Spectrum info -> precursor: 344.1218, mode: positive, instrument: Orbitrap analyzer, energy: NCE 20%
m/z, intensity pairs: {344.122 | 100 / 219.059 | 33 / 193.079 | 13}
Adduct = [M+H]+
Formula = C18H18FN3OS
Smiles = Cc1ccc(NC(=O)c2sc(-n3cccc3)nc2C(C)C)cc1F
Name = N-(3-FLUORO-4-METHYLPHENYL)-4-(PROPAN-2-YL)-2-(1H-PYRROL-1-YL)-1,3-THIAZOLE-5-CARBOXAMIDE
